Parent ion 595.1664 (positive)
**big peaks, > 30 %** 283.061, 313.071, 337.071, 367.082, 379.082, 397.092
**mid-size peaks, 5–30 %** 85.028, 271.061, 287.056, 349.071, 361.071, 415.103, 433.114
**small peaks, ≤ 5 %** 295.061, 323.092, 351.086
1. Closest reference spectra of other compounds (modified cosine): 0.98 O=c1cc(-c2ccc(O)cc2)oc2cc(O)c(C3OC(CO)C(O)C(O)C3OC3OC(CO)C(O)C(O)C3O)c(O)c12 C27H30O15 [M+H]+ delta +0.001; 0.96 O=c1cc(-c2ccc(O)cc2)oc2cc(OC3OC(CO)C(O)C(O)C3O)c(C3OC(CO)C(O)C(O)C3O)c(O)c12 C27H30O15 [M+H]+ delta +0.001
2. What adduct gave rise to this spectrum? [M+H]+
3. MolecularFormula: C27H30O15
4. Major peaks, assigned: 337.071 C19H13O6+; 313.071 C17H13O6+; 283.061 C16H11O5+
5. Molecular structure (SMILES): O=c1cc(-c2ccc(O)cc2)oc2c(C3OC(CO)C(O)C(O)C3OC3OC(CO)C(O)C(O)C3O)c(O)cc(O)c12
6. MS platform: Orbitrap ID-X
7. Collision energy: 30% (normalized)
